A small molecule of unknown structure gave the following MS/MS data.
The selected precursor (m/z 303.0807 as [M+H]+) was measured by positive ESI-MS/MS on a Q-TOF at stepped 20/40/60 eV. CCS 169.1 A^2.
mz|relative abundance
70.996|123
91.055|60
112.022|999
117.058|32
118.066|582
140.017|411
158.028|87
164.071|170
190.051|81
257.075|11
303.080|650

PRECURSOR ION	C15H15N2O3S+
FORMULA	C15H14N2O3S
GROUPS	carboxylic acid; amide; benzene ring; thiazole
SMILES	Cc1nc(CC(=O)N2CC(C(=O)O)c3ccccc32)cs1
